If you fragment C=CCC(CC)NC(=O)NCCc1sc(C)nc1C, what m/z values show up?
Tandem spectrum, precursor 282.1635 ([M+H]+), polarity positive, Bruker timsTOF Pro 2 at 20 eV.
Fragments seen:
FAINT (≤ 5 %): 128.0534 116.0536 99.0270 240.1175. INTENSE (> 30 %): 140.0535 157.0800 282.1642 183.0594.
